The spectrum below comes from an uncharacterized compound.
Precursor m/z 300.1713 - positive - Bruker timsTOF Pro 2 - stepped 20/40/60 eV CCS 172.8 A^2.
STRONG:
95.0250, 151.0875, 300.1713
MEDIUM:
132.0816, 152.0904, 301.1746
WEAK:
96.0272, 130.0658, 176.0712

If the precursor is [M+H]+, then M = 300.1713 - 1.0073 = 299.1640 Da.
Formula: C17H21N3O2, +2.2 ppm, RDBE 9 (one of 22 candidates at 10 ppm).
Explained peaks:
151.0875 C8H11N2O+, loss of C9H11NO
132.0816 C9H10N+, loss of C8H12N2O2
95.0250 C4H3N2O+, loss of C13H19NO
Substructures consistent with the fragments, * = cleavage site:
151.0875 *C(=O)c1cnn(CC(C)C)c1
132.0816 *CC1CN(*)c2ccccc21
95.0250 *C(=O)c1cnn(*)c1
Pretty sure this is CC(C)Cn1cc(C(=O)N2CC(CO)c3ccccc32)cn1 - formula checks out as C17H21N3O2.
